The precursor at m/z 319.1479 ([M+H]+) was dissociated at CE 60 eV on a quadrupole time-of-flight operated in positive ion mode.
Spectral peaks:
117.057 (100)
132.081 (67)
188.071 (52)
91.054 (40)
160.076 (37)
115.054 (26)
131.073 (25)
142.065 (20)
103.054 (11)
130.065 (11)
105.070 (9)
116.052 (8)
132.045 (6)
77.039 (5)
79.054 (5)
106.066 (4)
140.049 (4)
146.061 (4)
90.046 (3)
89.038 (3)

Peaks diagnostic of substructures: 91.054 = benzyl/tropylium
Elemental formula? C17H22N2O2S
Write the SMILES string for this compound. CCCC1SCCN1C(=O)c1ccc2c(c1)CCC(=O)N2C
